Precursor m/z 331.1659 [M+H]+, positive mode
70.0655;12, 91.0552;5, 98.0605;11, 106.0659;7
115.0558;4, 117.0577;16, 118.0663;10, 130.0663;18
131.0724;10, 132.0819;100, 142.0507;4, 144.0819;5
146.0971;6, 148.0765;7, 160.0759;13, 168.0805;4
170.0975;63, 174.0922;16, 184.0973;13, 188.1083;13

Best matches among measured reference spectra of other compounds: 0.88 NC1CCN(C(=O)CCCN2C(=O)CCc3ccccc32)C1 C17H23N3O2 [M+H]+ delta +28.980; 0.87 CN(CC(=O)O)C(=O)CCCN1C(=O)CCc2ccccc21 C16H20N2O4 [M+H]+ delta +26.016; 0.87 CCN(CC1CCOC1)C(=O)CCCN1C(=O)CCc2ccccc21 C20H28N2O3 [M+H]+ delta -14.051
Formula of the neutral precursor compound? C18H22N2O4
Structure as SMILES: O=C(O)C1CCN(C(=O)CCCN2C(=O)CCc3ccccc32)C1
Record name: 1-[4-(2-oxo-1,2,3,4-tetrahydroquinolin-1-yl)butanoyl]pyrrolidine-3-carboxylic acid
Instrument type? Bruker timsTOF Pro 2
CE: 60 eV
CCS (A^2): 177.8
